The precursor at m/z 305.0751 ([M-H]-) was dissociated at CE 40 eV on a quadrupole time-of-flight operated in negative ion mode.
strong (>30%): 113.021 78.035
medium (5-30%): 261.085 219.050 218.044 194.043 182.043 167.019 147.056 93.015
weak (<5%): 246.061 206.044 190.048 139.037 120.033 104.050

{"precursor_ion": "C15H11F2N2O3-", "fragments": "261.085 C14H11F2N2O-; 182.043 C9H6F2NO-; 167.019 C8H3F2NO-; 147.056 C8H7N2O-; 139.037 C8H5F2-; 113.021 C6H3F2-; 93.015 C6H2F-; 78.035 C5H4N-", "neutral_losses": "CO2 (carbon dioxide) to 261.085", "formula": "C15H12F2N2O3", "smiles": "CC(NC(=O)c1cccc(C(=O)O)n1)c1ccc(F)c(F)c1"}
